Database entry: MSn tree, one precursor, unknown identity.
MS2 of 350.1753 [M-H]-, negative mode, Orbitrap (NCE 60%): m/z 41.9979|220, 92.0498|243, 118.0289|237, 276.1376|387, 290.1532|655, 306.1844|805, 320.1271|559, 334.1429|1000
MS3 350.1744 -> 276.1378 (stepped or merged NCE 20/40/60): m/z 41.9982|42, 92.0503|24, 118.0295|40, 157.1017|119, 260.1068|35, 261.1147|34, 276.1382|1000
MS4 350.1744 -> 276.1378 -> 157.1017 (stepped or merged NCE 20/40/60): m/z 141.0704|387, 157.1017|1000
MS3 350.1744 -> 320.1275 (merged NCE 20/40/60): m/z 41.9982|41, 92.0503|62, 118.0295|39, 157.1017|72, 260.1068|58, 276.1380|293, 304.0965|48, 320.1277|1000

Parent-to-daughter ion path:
C22H24NO3- -(C3H6O2)-> C19H18NO- -(C7H5NO)-> C12H13-
C22H24NO3- -(C2H6)-> C20H18NO3-
Question: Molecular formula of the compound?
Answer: C22H25NO3
Question: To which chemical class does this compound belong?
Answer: Anilides
Question: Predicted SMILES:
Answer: CC1(C)CCC(C)(C)c2cc(C(=O)Nc3ccc(C(=O)O)cc3)ccc21
